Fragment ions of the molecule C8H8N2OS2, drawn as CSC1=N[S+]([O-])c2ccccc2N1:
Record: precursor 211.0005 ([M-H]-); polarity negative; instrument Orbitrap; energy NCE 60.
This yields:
164.005(52) [C7H4N2OS-]; 162.997(21) [C7H3N2OS-]; 148.010(3) [C7H4N2S-]; 135.002(10) [C6H3N2S-]; 132.033(100); 116.038(8) [C7H4N2-]; 115.030(15) [C7H3N2-]; 104.038(4); 57.975(54) [CNS-]; 41.998(3); 40.006(3) [CN2-]
